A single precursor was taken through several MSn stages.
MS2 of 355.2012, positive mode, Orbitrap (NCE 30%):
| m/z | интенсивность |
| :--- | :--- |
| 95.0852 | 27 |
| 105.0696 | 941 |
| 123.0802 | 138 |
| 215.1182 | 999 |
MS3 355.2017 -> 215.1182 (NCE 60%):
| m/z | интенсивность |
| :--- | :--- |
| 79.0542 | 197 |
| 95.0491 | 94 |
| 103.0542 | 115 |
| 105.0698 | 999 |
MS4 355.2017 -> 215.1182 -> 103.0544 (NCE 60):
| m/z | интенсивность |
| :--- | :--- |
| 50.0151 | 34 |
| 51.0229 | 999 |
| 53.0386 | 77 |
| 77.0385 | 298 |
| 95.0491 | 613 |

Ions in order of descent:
C21H27N2O3+ -(C8H12O2)-> C13H15N2O+ -(C5H8N2O)-> C8H7+
1. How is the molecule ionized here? [M+H]+
2. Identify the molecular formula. C21H26N2O3
3. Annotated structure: Cc1ccc(Cn2cccc(NC(=O)CC3(O)CCCCC3)c2=O)cc1
